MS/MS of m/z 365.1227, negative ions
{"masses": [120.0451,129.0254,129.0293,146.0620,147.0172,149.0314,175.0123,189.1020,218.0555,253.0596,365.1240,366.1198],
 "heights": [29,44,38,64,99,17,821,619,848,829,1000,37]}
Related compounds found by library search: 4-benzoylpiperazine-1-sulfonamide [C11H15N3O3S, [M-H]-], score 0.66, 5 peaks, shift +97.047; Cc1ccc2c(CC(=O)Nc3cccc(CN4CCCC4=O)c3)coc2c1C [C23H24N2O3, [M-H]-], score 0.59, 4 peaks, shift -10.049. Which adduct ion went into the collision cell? [M-H]-. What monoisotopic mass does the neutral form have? 366.1304. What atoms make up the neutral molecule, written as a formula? C17H17F3N4O2. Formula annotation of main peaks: 218.0555 C8H7F3N3O-, 189.1020 C11H13N2O-, 175.0123 C6H2F3N2O-, 147.0172 C5H2F3N2-, 129.0254 C5H3F2N2-. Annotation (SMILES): O=C(Cn1ccc(C(F)(F)F)n1)N1CCN(C(=O)c2ccccc2)CC1. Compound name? 1-(4-benzoylpiperazin-1-yl)-2-[3-(trifluoromethyl)-1H-pyrazol-1-yl]ethan-1-one. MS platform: Bruker timsTOF Pro 2. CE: 20 eV. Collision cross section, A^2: 189.9.
